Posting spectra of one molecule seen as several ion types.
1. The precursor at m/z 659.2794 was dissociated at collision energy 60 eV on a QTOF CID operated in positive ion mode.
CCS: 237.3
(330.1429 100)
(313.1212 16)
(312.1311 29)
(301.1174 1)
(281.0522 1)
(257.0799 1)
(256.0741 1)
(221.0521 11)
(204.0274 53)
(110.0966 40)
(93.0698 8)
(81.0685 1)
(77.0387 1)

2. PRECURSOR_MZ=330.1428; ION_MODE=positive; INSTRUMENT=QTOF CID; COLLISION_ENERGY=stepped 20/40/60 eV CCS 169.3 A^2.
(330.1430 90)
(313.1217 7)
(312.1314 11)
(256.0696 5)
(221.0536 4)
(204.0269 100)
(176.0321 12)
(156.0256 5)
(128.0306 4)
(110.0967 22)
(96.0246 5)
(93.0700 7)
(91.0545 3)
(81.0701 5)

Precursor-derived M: 329.1361 from 659.2794 as [2M+H]+; 329.1355 from 330.1428 as [M+H]+.
Elemental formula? C15H18F3N3O2. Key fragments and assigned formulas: from the [2M+H]+ precursor, 330.1429 C15H19F3N3O2+; 110.0966 C7H12N+; 93.0698 C7H9+. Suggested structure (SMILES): c1cc(C(=O)N2CC3CCCC3(N)C2)c(=O)n(CC(F)(F)F)c1.
